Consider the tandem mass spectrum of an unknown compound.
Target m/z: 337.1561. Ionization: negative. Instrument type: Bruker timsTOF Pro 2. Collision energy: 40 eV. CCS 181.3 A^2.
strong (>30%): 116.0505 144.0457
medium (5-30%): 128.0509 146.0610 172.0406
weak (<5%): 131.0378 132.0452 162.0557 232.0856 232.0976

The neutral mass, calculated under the [M-H]- assumption, is 337.1561 + 1.0073 = 338.1634 Da.
Filtering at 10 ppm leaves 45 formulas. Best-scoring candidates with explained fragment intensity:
C20H22N2O3 +1.0 ppm, 100%
C13H22N8OS -1.0 ppm, 100%
C17H23FN2O4 -2.4 ppm, 100%
C15H23ClN6O +3.5 ppm, 100%
C14H23N6O2P +4.0 ppm, 100%
Tied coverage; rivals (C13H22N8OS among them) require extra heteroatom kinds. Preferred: C20H22N2O3, +1.0 ppm, RDBE 11.
Key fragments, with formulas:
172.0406 C10H6NO2-, loss of C10H15NO
146.0610 C9H8NO-, loss of C11H13NO2
144.0457 C9H6NO-, loss of C11H15NO2
128.0509 C9H6N-, loss of C11H15NO3
116.0505 C8H6N-, loss of C12H15NO3
The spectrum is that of N-(2-hydroxyethyl)-N-[(4-methylphenyl)methyl]-2-(2-oxo-2,3-dihydro-1H-indol-3-yl)acetamide, C20H22N2O3, SMILES Cc1ccc(CN(CCO)C(=O)CC2C(=O)Nc3ccccc32)cc1.
